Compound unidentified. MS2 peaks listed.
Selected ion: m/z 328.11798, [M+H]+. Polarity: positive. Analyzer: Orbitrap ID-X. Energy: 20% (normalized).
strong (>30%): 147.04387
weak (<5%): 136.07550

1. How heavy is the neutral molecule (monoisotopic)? 327.1107
2. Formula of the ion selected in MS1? C18H18NO5+
3. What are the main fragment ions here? 147.04387 C9H7O2+
4. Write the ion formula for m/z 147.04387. C9H7O2+
5. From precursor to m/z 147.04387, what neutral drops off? C9H11NO3
6. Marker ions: 147.04387 = coumaroyl acylium
7. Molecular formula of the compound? C18H17NO5
8. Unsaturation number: 11
9. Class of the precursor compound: Organic acids and derivatives > Carboxylic acids and derivatives > Amino acids, peptides, and analogues
10. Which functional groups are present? carboxylic acid, amide, phenol, benzene ring
11. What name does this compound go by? (2S)-3-(4-hydroxyphenyl)-2-[3-(4-hydroxyphenyl)prop-2-enamido]propanoic acid
12. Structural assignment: c1(O)ccc(CC(NC(=O)C=Cc2ccc(O)cc2)C(=O)O)cc1
13. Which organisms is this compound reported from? Theobroma cacao, Allium atroviolaceum
